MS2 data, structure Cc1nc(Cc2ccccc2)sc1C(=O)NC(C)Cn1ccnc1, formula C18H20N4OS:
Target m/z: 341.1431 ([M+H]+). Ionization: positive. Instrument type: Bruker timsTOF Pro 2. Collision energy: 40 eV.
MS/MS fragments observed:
216.0481 100 C12H10NOS+
273.1061 55 C15H17N2OS+
188.0534 52 C11H10NS+
91.0541 14 C7H7+
218.0461 6
147.0263 5
148.0342 5
275.1033 4
144.0811 4
190.0501 3
215.0635 2 C12H11N2S+
CCS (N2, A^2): 188.0
